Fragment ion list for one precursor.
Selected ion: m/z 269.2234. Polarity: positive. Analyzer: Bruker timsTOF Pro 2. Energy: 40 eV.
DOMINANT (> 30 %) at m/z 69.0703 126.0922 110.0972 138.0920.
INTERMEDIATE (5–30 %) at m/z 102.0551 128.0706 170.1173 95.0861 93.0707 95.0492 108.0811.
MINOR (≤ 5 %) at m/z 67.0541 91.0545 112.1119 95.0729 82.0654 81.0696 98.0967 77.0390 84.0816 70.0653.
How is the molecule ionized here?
[M+H]+
Anyone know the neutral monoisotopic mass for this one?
268.2151
Best-matching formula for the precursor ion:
C15H29N2O2+
Key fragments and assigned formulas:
170.1173 C9H16NO2+, 138.0920 C8H12NO+, 128.0706 C6H10NO2+, 126.0922 C7H12NO+, 110.0972 C7H12N+, 95.0861 C7H11+, 93.0707 C7H9+, 69.0703 C5H9+
Interpret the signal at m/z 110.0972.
C7H12N+
Which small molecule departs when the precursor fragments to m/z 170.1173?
C6H13N
Neutral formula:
C15H28N2O2
rdbe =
3
What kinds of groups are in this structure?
methoxy; urea
Connectivity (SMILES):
COCC1CCCCN(C(=O)N(C)C2CCCC2)C1
